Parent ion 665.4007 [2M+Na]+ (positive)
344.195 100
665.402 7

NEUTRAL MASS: 321.2052
FORMULA: C17H27N3O3
INSTRUMENT: Bruker timsTOF Pro 2
COLLISION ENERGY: 20 eV
CCS: 252.4
